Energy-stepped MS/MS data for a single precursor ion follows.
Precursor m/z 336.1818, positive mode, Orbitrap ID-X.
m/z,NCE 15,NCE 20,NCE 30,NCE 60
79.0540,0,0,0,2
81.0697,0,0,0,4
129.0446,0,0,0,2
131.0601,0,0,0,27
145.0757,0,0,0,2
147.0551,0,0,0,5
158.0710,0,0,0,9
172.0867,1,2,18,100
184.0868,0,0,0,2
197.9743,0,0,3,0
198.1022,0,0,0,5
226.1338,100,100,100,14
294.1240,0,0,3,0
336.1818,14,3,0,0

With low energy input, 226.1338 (C14H16N3+) is the prominent product ion; with high energy input, 172.0867 (C10H10N3+) is.
Adduct: [M+H]+
Formula: C19H21N5O
Smiles: C1CCC(COc2ncc(C)cn2)CN1c1cnc2ccccc2n1
